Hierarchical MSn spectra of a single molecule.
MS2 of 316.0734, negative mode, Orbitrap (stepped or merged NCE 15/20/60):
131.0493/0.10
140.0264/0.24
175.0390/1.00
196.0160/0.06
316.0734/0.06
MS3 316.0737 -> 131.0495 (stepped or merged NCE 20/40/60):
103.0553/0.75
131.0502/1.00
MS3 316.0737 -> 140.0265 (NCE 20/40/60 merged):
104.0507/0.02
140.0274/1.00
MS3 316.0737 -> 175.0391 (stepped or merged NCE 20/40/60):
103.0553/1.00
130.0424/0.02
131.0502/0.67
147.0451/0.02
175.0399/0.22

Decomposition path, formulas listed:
C17H15ClNO3- -(C8H8ClNO2)-> C9H7O-
C17H15ClNO3- -(C10H8O3)-> C7H7ClN-
C17H15ClNO3- -(C7H8ClN)-> C10H7O3-
{"adduct": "[M-H]-", "formula": "C17H16ClNO3", "name": "2-(3-chloro-2-methylanilino)-4-oxo-4-phenylbutanoic acid", "smiles": "Cc1c(Cl)cccc1NC(CC(=O)c1ccccc1)C(=O)O"}
